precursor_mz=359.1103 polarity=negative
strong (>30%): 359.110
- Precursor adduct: [M-H]-
- Deduce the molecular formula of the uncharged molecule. C15H24N2O4S2
- Which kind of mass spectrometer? Orbitrap ID-X
- Collision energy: 20% (normalized)
